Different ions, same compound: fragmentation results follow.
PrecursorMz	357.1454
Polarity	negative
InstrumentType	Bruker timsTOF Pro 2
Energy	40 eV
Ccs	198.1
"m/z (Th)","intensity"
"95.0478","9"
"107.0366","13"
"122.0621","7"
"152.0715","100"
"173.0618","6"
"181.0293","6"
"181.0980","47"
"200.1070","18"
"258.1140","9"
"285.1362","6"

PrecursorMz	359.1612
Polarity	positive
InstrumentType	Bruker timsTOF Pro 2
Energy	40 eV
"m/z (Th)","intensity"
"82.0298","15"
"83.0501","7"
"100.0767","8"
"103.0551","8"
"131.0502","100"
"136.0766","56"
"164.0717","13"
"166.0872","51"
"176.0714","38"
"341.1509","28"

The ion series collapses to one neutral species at 358.1527 from 357.1454 as [M-H]-, 358.1539 from 359.1612 as [M+H]+.
MolecularFormula: C19H22N2O5
Which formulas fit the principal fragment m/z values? from the [M+H]+ precursor, 341.1509 C19H21N2O4+, 176.0714 C10H10NO2+, 166.0872 C9H12NO2+, 136.0766 C8H10NO+, 131.0502 C9H7O+
Structure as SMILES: Cc1cc(C2(NC(=O)CCc3ccc(C(=O)O)cc3)CCOCC2)on1
What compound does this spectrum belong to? 4-(2-{[4-(3-methyl-1,2-oxazol-5-yl)oxan-4-yl]carbamoyl}ethyl)benzoic acid
